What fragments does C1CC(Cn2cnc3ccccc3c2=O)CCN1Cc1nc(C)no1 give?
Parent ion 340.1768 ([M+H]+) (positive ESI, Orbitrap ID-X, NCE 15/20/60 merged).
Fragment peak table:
mass         Height       assignment
--------------------------------------
44.049       7            C2H6N+
67.054       4            C5H7+
68.049       2            C4H6N+
69.045       6            C3H5N2+
79.054       3            C6H7+
81.070       9            C6H9+
82.065       3            C5H8N+
110.096      41           C7H12N+
147.055      8            C8H7N2O+
194.129      53           C10H16N3O+
213.102      20           C13H13N2O+
256.144      100          C15H18N3O+
340.176      16           C18H22N5O2+
